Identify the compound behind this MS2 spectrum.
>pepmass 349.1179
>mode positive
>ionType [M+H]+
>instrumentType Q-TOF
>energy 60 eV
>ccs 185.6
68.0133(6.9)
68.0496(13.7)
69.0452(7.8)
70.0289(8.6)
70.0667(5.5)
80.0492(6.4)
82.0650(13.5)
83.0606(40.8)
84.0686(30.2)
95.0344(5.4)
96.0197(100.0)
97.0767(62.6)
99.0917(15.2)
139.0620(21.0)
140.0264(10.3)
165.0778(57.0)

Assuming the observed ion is [M+H]+, M is 349.1179 - 1.0073 = 348.1106 Da.
formula_candidates=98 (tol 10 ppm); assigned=C15H17ClN6O2; error=+1.4 ppm; rdbe=10
Fragment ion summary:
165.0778 C7H9N4O+, loss of C8H9ClN2O
139.0620 C5H7N4O+, loss of C10H11ClN2O
99.0917 C5H11N2+, loss of C10H7ClN4O2
97.0767 C5H9N2+, loss of C10H9ClN4O2
96.0197 C3H2N3O+, loss of C12H16ClN3O
84.0686 C4H8N2+, loss of C11H10ClN4O2
83.0606 C4H7N2+, loss of C11H11ClN4O2
In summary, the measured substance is O=C(CN1CCN(C(=O)c2c[nH]nn2)CC1)Nc1ccccc1Cl, of composition C15H17ClN6O2.
